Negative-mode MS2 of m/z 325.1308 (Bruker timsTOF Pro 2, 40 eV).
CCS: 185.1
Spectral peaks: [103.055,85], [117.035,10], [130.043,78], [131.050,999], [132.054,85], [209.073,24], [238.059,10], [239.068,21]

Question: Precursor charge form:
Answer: [M-H]-
Question: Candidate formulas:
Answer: C17H18N4O3 (+0.6 ppm), C13H23FO8 (+1.2 ppm), C10H15FN10O2 (+5.3 ppm); 46 CHNOPSFCl formulas within 10 ppm
Question: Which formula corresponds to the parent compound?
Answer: C17H18N4O3
Question: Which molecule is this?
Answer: N-{1-[(dimethylcarbamoyl)methyl]-1H-pyrazol-4-yl}-2H-chromene-3-carboxamide
Question: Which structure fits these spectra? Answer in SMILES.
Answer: CN(C)C(=O)Cn1cc(NC(=O)C2=Cc3ccccc3OC2)cn1
